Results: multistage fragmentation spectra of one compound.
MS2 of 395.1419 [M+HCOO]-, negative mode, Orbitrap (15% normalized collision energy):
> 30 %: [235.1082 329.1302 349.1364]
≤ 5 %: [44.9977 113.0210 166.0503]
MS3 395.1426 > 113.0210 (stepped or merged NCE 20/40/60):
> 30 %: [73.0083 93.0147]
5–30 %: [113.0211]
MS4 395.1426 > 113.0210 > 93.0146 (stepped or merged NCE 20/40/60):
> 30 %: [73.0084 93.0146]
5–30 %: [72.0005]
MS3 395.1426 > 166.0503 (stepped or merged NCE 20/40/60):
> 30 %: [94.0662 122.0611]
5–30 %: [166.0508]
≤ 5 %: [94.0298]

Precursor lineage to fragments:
C19H21F2N2O5- -(C13H18N2O5)-> C6H3F2- -(FH)-> C6H2F-
Write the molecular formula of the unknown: C18H20F2N2O3. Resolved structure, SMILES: CCc1cc(C(=O)NC(CC)C(O)c2c(F)cccc2F)cc(=O)[nH]1.
